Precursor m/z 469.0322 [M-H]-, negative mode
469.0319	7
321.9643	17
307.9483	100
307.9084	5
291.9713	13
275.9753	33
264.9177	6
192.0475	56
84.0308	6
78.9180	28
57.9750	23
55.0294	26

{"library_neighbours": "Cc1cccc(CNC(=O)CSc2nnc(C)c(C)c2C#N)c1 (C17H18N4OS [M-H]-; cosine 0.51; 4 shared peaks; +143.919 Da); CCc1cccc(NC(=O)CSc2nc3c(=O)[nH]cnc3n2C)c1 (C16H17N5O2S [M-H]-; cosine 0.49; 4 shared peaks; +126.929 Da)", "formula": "C21H19BrN4O2S", "diagnostic_ions": "78.9180 = bromide", "smiles": "CC(NC(=O)CSc1nnc(-c2cc3cc(Br)ccc3o2)n1C)c1ccccc1", "instrument": "Orbitrap ID-X", "collision_energy": "stepped or merged NCE 15/20/60"}
